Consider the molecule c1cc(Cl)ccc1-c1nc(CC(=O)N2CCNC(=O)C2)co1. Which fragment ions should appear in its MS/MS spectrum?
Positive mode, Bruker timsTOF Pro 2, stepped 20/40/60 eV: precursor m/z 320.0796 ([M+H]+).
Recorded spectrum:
s, > 30 %: [137.016	220.017 [C11H7ClNO2+]	320.080 [C15H15ClN3O3+]]
m, 5–30 %: [101.039	101.072 [C4H9N2O+]	102.048	111.000 [C6H4Cl+]	138.996	164.027 [C9H7ClN+]	192.022 [C10H7ClNO+]	263.059 [C13H12ClN2O2+]	292.085 [C14H15ClN3O2+]]
Ion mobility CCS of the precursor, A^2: 174.9
